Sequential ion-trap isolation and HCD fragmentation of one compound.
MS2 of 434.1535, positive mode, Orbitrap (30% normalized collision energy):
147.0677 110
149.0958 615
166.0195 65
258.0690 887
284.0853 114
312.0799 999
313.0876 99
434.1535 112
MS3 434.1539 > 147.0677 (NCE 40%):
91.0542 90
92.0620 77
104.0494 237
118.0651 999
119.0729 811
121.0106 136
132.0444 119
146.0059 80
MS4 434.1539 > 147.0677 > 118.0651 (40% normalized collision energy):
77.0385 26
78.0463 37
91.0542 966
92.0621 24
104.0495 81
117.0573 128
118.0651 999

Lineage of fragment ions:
C24H24N3O3S+ -(C15H15N2O2S)-> C9H9NO+ -(CHO)-> C8H8N+
What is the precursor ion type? [M+H]+. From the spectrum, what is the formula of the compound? C24H23N3O3S. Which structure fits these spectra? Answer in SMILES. Cc1ccc(C)c(OC(C)C(=O)Nc2ccc(-c3csc4nc(C)cc(=O)n34)cc2)c1.
